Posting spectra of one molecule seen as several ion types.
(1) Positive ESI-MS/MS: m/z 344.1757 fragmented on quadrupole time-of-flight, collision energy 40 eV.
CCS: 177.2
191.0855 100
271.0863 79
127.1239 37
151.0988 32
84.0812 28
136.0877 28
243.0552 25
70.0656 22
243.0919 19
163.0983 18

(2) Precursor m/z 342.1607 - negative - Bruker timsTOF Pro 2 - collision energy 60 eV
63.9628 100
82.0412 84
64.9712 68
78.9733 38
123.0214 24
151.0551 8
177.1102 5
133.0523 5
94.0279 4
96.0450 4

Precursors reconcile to 343.1684 from 344.1757 as [M+H]+; 343.1680 from 342.1607 as [M-H]-.
1. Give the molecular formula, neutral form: C14H25N5O3S
2. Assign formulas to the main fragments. from the [M-H]- precursor, 94.0279 C5H4NO-; 82.0412 C3H4N3-; 78.9733 HNO2S-; 64.9712 HO2S-; 63.9628 O2S-
3. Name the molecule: 3-[(diethylsulfamoyl)amino]-1-(1-ethyl-1H-pyrazol-5-yl)piperidin-2-one
4. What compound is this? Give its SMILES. CCN(CC)S(=O)(=O)NC1CCCN(c2ccnn2CC)C1=O
